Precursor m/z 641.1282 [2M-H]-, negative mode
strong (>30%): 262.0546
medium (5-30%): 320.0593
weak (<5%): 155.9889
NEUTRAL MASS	321.0671
FORMULA	C15H15NO5S
FRAGMENTS	320.0593 C15H14NO5S-; 262.0546 C13H12NO3S-
SMILES	S(=O)(=O)(Nc1cccc(C)c1)c1ccc(OCC(=O)O)cc1
NAME	2-{4-[(3-methylphenyl)sulfamoyl]phenoxy}acetic acid
INSTRUMENT	Bruker timsTOF Pro 2
COLLISION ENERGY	40 eV
CCS	233.1
